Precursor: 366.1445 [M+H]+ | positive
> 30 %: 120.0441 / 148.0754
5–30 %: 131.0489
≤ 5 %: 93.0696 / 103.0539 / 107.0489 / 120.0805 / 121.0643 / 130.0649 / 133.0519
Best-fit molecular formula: C20H19N3O4. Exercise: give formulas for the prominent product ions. 148.0754 C9H10NO+, 131.0489 C9H7O+, 120.0805 C8H10N+, 120.0441 C7H6NO+, 103.0539 C8H7+. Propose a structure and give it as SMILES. CCOc1ccccc1-c1noc(CN2C(=O)C(C)Oc3ccccc32)n1. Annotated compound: 4-{[3-(2-ETHOXYPHENYL)-1,2,4-OXADIAZOL-5-YL]METHYL}-2-METHYL-3,4-DIHYDRO-2H-1,4-BENZOXAZIN-3-ONE. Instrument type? Orbitrap ID-X. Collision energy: 60% (normalized).
